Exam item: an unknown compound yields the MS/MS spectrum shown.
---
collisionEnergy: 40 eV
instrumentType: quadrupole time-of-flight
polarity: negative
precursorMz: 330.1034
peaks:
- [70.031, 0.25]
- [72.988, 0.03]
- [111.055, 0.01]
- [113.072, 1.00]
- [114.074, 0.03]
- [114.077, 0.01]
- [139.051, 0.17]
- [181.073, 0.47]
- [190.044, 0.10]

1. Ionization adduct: [M-H]-
2. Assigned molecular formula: C15H17N5O2S
3. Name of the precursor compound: N1-(5-benzyl-1,3,4-thiadiazol-2-yl)pyrrolidine-1,3-dicarboxamide
4. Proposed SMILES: NC(=O)C1CCN(C(=O)Nc2nnc(Cc3ccccc3)s2)C1
